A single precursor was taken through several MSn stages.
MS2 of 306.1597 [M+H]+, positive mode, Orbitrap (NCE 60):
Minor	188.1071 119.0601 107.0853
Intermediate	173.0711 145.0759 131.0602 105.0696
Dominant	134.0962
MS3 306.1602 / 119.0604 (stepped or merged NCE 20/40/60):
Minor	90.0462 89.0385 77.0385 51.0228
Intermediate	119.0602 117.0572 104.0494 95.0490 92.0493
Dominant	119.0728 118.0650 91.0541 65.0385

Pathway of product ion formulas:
C19H20N3O+, minus C12H13NO gives C7H7N2+
MolecularFormula: C19H19N3O
Any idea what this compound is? 4-(1H-benzimidazol-2-yl)-1-(2,3-dimethylphenyl)pyrrolidin-2-one
Structural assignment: Cc1cccc(N2CC(c3nc4ccccc4[nH]3)CC2=O)c1C
